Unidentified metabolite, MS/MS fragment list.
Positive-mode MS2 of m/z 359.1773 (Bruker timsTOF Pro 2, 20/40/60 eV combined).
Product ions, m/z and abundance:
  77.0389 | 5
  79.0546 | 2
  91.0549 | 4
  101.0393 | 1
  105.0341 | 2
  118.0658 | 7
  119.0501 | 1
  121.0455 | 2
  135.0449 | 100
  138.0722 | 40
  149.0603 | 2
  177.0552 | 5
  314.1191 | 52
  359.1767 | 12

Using [M+H]+, the arithmetic 359.1773 - 1.0073 gives 358.1700 Da for M.
Exam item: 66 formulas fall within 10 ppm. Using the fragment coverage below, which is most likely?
C13H23FN8OS +0.2 ppm, 100%
C17H24F2N2O4 -1.1 ppm, 100%
C20H23FN2O3 +2.1 ppm, 100%
C12H22N8O5 -3.6 ppm, 100%
C15H24ClFN6O +4.5 ppm, 100%
C20H23FN2O3 and C12H22N8O5 explain the fragments about equally well. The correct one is C20H23FN2O3 (+2.1 ppm, RDBE 10).
The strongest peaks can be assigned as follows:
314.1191 C18H17FNO3+, loss of dimethylamine or ethylamine (C2H7N)
177.0552 C10H9O3+, loss of C10H15FN2
138.0722 C8H9FN+, loss of C12H15NO3
77.0389 C6H5+, loss of C14H19FN2O3; phenyl
Rough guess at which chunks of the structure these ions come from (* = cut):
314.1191 *C(CNC(=O)CCc1ccc2c(c1)OCO2)c1cccc(F)c1
177.0552 *C(=O)CCc1ccc2c(c1)OCO2
77.0389 *c1cccc(*)c1
The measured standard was 3-(1,3-dioxaindan-5-yl)-N-[2-(dimethylamino)-2-(3-fluorophenyl)ethyl]propanamide (C20H23FN2O3), SMILES CN(C)C(CNC(=O)CCc1ccc2c(c1)OCO2)c1cccc(F)c1.
